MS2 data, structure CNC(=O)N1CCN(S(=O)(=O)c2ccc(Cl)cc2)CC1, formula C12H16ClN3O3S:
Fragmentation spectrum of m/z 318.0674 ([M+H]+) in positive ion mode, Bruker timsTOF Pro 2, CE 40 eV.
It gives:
strong [30-100%]: [85.0761 [C4H9N2+]]
medium [5-30%]: [110.9999 [C6H4Cl+]; 174.9611 [C6H4ClO2S+]; 261.0465 [C10H14ClN2O2S+]]
